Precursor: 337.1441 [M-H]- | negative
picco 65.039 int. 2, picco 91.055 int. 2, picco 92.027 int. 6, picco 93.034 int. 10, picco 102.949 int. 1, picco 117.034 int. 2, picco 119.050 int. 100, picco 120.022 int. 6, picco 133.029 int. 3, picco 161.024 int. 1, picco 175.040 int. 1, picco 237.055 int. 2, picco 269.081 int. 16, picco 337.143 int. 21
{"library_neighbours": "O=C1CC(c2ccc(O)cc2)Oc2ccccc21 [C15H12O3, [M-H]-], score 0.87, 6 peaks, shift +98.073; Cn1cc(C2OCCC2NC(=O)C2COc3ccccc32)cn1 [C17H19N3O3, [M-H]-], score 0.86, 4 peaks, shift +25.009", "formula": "C21H22O4", "neutral_losses": "C5H8 (isoprene (C5H8)) to 269.081", "class": "Flavonoids / Flavans", "smiles": "COc1cc2c(cc1CC=C(C)C)C(=O)CC(c1ccc(O)cc1)O2", "name": "Bavachinin", "instrument": "Orbitrap ID-X, MSn scans merged into one pseudo-MS2", "collision_energy": "merged NCE 20/30/40/60"}
